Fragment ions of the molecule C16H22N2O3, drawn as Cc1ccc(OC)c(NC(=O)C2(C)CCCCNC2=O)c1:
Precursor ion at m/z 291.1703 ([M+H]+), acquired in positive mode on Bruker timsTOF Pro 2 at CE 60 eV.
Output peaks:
70.066 11
77.039 4
79.055 7
81.070 11
82.065 4
83.074 4
83.086 3
91.055 2
96.081 2
98.097 100
122.060 3
123.068 16
126.092 4
